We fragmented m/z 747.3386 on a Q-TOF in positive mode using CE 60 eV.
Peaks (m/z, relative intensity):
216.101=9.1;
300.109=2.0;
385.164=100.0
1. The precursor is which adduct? [2M+Na]+
2. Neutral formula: C21H22N4O2
3. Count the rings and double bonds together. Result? 13
4. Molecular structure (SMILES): N#Cc1cc(NC(=O)C2CCCCC2N2CCCC2=O)nc2ccccc12
5. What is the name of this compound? rac-(1R,2S)-N-(4-cyanoquinolin-2-yl)-2-(2-oxopyrrolidin-1-yl)cyclohexane-1-carboxamide
